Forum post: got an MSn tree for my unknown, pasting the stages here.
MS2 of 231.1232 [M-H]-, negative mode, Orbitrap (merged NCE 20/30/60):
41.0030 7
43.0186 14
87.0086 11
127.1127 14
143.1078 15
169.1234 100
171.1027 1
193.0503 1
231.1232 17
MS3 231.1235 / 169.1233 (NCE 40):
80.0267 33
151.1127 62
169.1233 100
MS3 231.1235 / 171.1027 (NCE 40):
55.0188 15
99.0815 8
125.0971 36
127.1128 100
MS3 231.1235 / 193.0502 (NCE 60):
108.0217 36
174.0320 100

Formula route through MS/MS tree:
C11H19O5-, minus CH2O3 gives C10H17O2-
C11H19O5-, minus C2H4O2 gives C9H15O3-
C11H19O5-, minus CH10O gives C10H9O4-
formula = C11H20O5
class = Medium-chain hydroxy acids and derivatives
smiles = CCCCCCC(C(=O)O)C(O)CC(=O)O
